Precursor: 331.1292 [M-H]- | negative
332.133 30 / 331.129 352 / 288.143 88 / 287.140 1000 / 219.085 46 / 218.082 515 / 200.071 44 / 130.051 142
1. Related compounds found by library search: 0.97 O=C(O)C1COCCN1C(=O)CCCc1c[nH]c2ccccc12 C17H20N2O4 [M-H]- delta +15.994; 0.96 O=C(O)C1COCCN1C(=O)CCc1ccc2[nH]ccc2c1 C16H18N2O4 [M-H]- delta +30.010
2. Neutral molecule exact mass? 332.1372
3. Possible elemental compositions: C17H20N2O5 (-2.2 ppm), C8H19F3N8OS (+3.1 ppm), C13H21F5N2S (+5.8 ppm); 62 CHNOPSFCl formulas within 10 ppm
4. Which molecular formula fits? C17H20N2O5
5. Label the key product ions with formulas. 287.140 C16H19N2O3-, 218.082 C12H12NO3-, 200.071 C12H10NO2-, 130.051 C5H8NO3-
6. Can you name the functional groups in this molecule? carboxylic acid; amide; lactam; benzene ring; morpholine
7. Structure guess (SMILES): O=C1Cc2cc(CCCC(=O)N3CCOCC3C(=O)O)ccc2N1
8. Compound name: 4-[4-(2-oxo-2,3-dihydro-1H-indol-5-yl)butanoyl]morpholine-3-carboxylic acid
9. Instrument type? Bruker timsTOF Pro 2
10. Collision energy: 20 eV
11. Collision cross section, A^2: 177.7
